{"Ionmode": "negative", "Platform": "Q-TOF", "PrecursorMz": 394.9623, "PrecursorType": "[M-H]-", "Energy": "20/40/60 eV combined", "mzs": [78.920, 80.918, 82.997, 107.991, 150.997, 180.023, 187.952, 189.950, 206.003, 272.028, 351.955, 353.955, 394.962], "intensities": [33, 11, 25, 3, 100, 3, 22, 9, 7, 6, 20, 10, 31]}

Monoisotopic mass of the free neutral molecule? 395.9692. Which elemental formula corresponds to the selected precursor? C14H9BrFN4O2S-. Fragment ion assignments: 206.003 C8H4N3O2S-, 187.952 C6H4BrFN-, 150.997 C6H3N2OS-, 82.997 C4H3S-, 78.920 Br-. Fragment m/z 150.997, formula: C6H3N2OS-. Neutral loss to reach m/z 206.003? C6H5BrFN. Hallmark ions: 78.920 = bromide. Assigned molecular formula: C14H10BrFN4O2S. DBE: 11. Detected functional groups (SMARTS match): urea, benzene ring, thiophene, aryl fluoride, aryl bromide. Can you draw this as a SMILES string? O=C(NCc1noc(-c2cccs2)n1)Nc1ccc(F)cc1Br.
